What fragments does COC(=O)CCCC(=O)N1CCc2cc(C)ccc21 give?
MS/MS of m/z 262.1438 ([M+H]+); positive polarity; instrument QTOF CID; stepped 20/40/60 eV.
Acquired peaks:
strong (>30%): 101.0599 132.0813 134.0969 142.0657 202.1234 230.1182
medium (5-30%): 105.0700 115.0548 117.0578 119.0734 129.0552 160.0764
Ion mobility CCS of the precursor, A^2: 159.1
